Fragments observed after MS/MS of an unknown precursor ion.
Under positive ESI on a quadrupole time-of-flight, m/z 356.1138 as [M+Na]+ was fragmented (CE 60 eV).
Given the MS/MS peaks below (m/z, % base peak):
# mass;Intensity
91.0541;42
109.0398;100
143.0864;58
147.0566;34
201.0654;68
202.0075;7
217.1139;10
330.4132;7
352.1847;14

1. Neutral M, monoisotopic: 333.1244
2. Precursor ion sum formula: C17H20ClN3NaO2+
3. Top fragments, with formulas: 109.0398 C5H5N2O+
4. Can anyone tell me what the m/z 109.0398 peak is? C5H5N2O+
5. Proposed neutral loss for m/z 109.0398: C12H15ClNNaO
6. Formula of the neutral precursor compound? C17H20ClN3O2
7. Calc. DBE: 9
8. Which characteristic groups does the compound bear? amide, alcohol, benzene ring, piperidine, pyrazole, aryl chloride
9. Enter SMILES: n1(-c2cccc(Cl)c2)nc(C(=O)N2CC(O)CCC2C)cc1C
